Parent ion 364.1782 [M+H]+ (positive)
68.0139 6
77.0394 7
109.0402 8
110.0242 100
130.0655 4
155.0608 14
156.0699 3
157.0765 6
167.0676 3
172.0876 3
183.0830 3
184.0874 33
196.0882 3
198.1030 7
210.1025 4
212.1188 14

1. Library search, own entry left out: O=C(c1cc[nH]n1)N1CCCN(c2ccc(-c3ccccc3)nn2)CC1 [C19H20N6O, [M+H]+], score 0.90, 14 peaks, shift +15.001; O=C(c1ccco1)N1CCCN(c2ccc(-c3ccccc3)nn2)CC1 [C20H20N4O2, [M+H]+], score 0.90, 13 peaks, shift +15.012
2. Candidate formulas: C10H28ClFN7O2P (-1.5 ppm), C12H25F4N5OS (-1.8 ppm), C12H26ClN9S (-3.1 ppm), C20H21N5O2 (+3.9 ppm), C11H27ClFN5O5 (+6.7 ppm); 54 CHNOPSFCl formulas within 10 ppm
3. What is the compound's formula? C20H21N5O2
4. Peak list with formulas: 212.1188 C13H14N3+; 198.1030 C12H12N3+; 184.0874 C11H10N3+; 157.0765 C10H9N2+; 155.0608 C10H7N2+; 110.0242 C5H4NO2+; 109.0402 C5H5N2O+; 77.0394 C6H5+
5. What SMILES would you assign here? Cc1ocnc1C(=O)N1CCCN(c2ccc(-c3ccccc3)nn2)CC1
6. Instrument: Bruker timsTOF Pro 2
7. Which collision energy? 60 eV
